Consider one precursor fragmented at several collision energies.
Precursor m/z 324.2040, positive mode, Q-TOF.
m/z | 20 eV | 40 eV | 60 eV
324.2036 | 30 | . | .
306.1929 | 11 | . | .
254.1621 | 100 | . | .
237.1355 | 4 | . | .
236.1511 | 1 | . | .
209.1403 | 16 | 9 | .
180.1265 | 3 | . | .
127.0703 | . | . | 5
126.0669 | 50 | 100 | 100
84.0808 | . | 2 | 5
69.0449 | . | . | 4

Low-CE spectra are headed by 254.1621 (C11H20N5O2+); high-CE spectra are headed by 126.0669 (C5H8N3O+).
{"adduct": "[M+H]+", "formula": "C15H25N5O3", "smiles": "n1(C)nc(CN2CCCCC(NC(=O)C(C)C)C2=O)n(C)c1=O"}
